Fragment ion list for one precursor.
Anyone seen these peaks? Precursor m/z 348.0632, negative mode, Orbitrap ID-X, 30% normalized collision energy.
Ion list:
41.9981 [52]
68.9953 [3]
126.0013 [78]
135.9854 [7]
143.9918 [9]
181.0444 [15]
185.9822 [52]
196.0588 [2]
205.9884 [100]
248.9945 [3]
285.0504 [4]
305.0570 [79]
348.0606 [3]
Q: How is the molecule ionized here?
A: [M-H]-
Q: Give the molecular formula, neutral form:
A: C13H14F3N3O3S
Q: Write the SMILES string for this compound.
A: CC(C)CN1C(=O)NC(NC(=O)c2cccs2)(C(F)(F)F)C1=O
